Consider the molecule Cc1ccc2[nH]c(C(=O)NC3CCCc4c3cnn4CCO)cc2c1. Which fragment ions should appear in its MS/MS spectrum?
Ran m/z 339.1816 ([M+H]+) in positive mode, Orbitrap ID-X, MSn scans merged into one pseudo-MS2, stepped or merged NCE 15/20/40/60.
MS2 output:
• [165.1024] 1000 "C9H13N2O+"
• [121.0760] 268 "C7H9N2+"
• [147.0917] 99 "C9H11N2+"
• [94.0650] 81
• [95.0491] 47
• [45.0335] 47 "C2H5O+"
• [81.0447] 27 "C4H5N2+"
• [67.0541] 27
